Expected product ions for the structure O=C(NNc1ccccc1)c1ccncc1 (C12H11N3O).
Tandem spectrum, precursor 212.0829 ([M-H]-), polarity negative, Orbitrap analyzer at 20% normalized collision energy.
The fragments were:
Intense (> 30 %) at m/z 133.040 [C7H5N2O-], 212.082 [C12H10N3O-].
Faint (≤ 5 %) at m/z 41.998 [CNO-], 105.034, 121.029.
